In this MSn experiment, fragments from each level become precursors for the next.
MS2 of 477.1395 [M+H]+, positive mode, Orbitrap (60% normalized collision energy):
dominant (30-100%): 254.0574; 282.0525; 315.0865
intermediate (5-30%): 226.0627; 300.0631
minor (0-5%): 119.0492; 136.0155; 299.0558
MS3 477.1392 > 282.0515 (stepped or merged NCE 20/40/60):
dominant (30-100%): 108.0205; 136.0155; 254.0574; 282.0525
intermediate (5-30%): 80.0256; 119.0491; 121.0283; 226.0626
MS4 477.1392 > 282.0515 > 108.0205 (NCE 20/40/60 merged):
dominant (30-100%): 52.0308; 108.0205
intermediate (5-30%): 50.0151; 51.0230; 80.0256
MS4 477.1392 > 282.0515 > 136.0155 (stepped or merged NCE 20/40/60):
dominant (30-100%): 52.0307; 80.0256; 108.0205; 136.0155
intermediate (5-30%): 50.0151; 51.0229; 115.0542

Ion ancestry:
C23H25O11+ -(C7H15O6)-> C16H10O5+ -(C10H6O3)-> C6H4O2+
- What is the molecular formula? C23H24O11
- Biosynthetic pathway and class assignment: Shikimates and Phenylpropanoids > Flavonoids > Flavones
- Proposed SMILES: COc1cc2oc(-c3ccc(OC4OC(CO)C(O)C(O)C4O)cc3)cc(=O)c2c(O)c1OC
- Assigned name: Cirsimarin
